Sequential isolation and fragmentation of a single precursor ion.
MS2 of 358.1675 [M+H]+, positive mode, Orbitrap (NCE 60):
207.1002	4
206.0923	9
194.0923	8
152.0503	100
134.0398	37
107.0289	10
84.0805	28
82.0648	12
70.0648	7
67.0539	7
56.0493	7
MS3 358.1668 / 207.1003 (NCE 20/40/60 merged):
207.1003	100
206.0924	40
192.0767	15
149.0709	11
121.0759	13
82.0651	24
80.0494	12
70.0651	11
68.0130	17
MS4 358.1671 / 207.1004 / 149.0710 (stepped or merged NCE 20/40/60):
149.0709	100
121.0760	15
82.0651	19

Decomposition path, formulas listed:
C18H21FN5O2+, minus C8H8FN2 gives C10H13N3O2+
Formula: C18H20FN5O2
Name: Trelagliptin
Smiles: Cn1c(=O)cc(N2CCCC(N)C2)n(Cc2cc(F)ccc2C#N)c1=O
